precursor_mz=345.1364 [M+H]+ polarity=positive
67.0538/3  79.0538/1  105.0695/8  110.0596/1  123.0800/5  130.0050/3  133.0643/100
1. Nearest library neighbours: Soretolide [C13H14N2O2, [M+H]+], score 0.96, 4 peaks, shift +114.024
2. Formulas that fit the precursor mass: C19H21ClN2O2 (-0.1 ppm), C16H24O6S (-0.7 ppm), C13H22F2O8 (+2.5 ppm), C14H24ClF3N2S (-2.8 ppm), C11H18FN8O2P (+4.9 ppm); 34 CHNOPSFCl formulas within 5 ppm
3. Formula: C19H21ClN2O2
4. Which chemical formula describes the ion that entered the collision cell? C19H22ClN2O2+
5. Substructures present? amide, benzene ring, pyridine, piperidine, aryl chloride
6. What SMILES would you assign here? Cc1ccc(C(=O)N2CCC(Oc3ncccc3Cl)CC2)cc1C
7. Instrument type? Orbitrap ID-X
8. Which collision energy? 60% (normalized)
